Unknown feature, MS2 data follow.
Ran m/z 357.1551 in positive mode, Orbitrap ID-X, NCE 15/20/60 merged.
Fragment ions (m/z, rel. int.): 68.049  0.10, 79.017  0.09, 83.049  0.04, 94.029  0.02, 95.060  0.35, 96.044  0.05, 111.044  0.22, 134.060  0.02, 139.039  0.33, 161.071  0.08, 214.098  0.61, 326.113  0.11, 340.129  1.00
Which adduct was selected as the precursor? [M+NH4]+. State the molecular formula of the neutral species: C18H17N3O4. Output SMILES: COC(=O)c1ccc(Cn2nc(C3CC3)n(-c3ccccc3)c2=O)o1.
